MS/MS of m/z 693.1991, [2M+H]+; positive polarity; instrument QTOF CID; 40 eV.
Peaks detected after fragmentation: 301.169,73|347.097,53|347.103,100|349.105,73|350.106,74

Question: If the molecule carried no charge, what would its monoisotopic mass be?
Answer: 346.0945
Question: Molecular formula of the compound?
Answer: C15H15ClN6O2
Question: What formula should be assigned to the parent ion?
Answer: C30H31Cl2N12O4+
